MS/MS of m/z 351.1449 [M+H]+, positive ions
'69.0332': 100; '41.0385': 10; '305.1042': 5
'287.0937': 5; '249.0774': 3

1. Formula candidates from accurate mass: C19H18N4O3 (-0.8 ppm), C14H27ClN4S2 (+3.0 ppm), C8H21ClF2N8O3 (-4.8 ppm); 37 CHNOPSFCl formulas within 5 ppm
2. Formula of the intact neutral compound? C19H18N4O3
3. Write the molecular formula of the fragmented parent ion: C19H19N4O3+
4. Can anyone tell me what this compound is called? JAK3-IN-6
5. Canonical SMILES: C=C(C)C(=O)Nc1cccc(-c2ncnc3[nH]cc(C(=O)OCC)c23)c1
6. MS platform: Orbitrap ID-X
7. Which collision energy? 30% (normalized)
